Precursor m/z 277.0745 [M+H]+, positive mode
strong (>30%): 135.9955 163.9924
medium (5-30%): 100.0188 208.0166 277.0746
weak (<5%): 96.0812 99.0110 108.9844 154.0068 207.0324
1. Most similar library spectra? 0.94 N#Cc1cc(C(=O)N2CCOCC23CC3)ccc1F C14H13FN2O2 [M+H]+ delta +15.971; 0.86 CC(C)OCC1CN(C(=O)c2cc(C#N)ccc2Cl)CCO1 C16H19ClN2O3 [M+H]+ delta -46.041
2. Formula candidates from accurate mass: C11H16O6S (+1.7 ppm), C14H13ClN2O2 (+2.4 ppm), C12H12N4O2S (-3.2 ppm), C6H11F3N4O5 (-3.4 ppm); 46 CHNOPSFCl formulas within 10 ppm
3. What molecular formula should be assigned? C14H13ClN2O2
4. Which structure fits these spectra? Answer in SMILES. N#Cc1ccc(Cl)c(C(=O)N2CCOCC23CC3)c1
5. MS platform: Bruker timsTOF Pro 2
6. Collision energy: 20/40/60 eV combined
7. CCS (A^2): 161.3
